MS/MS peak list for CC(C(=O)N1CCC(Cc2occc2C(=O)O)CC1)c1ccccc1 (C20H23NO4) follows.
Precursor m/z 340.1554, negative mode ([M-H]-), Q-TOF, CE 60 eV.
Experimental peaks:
│ Peak m/z │ intensity │
│ 80.027 │ 100 │
│ 83.050 │ 9 │
│ 91.055 │ 13 │
│ 92.050 │ 14 │
│ 93.036 │ 11 │
│ 94.031 │ 11 │
│ 95.051 │ 15 │
│ 106.043 │ 22 │
│ 107.049 │ 21 │
│ 108.082 │ 11 │
│ 117.035 │ 18 │
│ 117.070 │ 26 │
│ 119.049 │ 46 │
│ 120.059 │ 26 │
│ 132.083 │ 8 │
│ 133.066 │ 54 │
│ 135.082 │ 44 │
│ 162.094 │ 11 │
│ 164.108 │ 79 │
│ 184.116 │ 8 │
Ion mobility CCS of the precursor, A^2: 185.3
